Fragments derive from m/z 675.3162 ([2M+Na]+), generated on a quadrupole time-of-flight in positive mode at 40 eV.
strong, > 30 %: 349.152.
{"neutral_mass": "326.1630", "formula": "C19H22N2O3"}
